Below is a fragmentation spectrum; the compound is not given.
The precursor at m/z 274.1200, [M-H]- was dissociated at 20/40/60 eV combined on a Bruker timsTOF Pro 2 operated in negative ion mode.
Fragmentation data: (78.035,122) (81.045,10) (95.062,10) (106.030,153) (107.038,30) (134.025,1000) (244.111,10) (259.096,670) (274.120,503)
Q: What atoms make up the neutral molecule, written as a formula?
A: C14H17N3O3
Q: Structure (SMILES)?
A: COc1ccc(NC(=O)Cn2cc(CCO)cn2)cc1
Q: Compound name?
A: 2-[4-(2-hydroxyethyl)-1H-pyrazol-1-yl]-N-(4-methoxyphenyl)acetamide
